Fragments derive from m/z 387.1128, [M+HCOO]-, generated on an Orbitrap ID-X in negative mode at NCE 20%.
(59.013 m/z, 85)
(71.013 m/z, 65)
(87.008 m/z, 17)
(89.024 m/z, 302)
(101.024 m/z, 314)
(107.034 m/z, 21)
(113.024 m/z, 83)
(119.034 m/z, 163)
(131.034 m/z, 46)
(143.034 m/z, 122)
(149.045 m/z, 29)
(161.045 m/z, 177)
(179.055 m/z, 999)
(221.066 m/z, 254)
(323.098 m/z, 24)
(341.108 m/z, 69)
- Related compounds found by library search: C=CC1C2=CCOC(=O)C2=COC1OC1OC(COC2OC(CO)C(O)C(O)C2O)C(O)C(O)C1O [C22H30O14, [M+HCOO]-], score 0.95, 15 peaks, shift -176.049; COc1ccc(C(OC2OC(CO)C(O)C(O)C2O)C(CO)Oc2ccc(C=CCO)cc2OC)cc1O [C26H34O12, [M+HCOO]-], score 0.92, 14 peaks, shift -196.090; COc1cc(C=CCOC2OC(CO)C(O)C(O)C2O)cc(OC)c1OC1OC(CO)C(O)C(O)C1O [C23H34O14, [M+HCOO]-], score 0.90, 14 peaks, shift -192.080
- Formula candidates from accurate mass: C12H21F2N2O5P (-3.0 ppm), C14H24F2O3S2 (+3.2 ppm), C12H22O11 (-4.7 ppm); 37 CHNOPSFCl formulas within 5 ppm
- Neutral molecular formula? C12H22O11
- Top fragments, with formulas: 221.066 C8H13O7-; 179.055 C6H11O6-; 161.045 C6H9O5-; 143.034 C6H7O4-; 119.034 C4H7O4-; 101.024 C4H5O3-; 89.024 C3H5O3-; 59.013 C2H3O2-
- Predicted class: Organic oxygen compounds / Organooxygen compounds
- Any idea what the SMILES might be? OCC1OC(OCC2OC(O)(CO)C(O)C2O)C(O)C(O)C1O
